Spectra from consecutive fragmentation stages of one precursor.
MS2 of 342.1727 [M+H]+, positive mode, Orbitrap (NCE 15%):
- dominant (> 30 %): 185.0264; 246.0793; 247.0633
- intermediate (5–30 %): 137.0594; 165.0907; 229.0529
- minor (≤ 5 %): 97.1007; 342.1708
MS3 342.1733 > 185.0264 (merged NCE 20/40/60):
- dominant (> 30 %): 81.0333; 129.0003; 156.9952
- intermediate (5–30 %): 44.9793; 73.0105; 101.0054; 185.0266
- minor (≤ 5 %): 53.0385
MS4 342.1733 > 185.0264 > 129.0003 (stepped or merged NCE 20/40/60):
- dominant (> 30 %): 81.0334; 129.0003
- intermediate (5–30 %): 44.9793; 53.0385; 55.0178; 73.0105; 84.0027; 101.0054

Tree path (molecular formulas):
C17H28NO4S+ -(C9H19NO)-> C8H9O3S+ -(C3H4O)-> C5H5O2S+
Question: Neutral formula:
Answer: C17H27NO4S
Question: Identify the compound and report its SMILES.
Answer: CCOc1ccc(OCC)c(S(=O)(=O)NC2CCCCCC2)c1
